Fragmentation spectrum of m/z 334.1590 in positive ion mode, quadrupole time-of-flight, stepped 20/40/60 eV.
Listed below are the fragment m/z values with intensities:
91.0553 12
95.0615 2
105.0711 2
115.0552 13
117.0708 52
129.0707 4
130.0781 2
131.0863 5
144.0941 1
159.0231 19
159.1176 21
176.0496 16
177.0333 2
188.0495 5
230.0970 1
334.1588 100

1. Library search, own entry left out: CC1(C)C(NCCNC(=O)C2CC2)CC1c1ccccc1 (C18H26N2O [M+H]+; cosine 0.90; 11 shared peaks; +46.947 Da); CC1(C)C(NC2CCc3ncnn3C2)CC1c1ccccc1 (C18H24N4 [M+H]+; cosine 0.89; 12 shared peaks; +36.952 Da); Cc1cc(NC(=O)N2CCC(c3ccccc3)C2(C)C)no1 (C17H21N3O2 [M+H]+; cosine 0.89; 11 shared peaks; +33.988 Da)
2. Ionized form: [M+H]+
3. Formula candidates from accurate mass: C17H23N3O2S (+1.9 ppm), C16H28ClNO2S (-3.6 ppm), C10H26ClFN5O2P (+6.2 ppm), C9H22ClF2N7O2 (+7.7 ppm), C14H27N3O2S2 (-8.2 ppm); 47 CHNOPSFCl formulas within 10 ppm
4. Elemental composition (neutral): C17H23N3O2S
5. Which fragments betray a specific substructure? 91.0553 = benzyl/tropylium
6. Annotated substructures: sulfonamide, benzene ring, pyrrolidine, imidazole
7. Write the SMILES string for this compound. Cc1nc(S(=O)(=O)N2CC(C)(C)CC2c2ccccc2)cn1C
